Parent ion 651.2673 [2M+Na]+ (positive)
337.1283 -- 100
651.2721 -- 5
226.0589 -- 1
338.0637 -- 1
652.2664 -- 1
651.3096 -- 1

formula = C16H18N4O3
precursor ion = C32H36N8NaO6+
groups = carboxylic acid, amide, benzene ring, piperidine
smiles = O=C(O)C1CCCCN1C(=O)Cn1cc(-c2ccccc2)nn1
instrument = Bruker timsTOF Pro 2
collision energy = 20 eV
ccs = 289.2
